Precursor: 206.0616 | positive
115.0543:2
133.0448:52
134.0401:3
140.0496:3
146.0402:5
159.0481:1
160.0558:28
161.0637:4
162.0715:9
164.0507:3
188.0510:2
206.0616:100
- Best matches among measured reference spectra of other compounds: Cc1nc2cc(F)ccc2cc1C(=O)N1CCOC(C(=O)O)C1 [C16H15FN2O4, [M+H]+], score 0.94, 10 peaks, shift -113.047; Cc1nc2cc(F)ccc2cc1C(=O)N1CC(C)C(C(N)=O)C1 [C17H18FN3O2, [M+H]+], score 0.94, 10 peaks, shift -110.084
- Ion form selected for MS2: [M+H]+
- Formula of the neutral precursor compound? C11H8FNO2
- Structure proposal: Cc1nc2cc(F)ccc2cc1C(=O)O
- Instrument: Orbitrap ID-X
- Energy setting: stepped or merged NCE 20/45/60
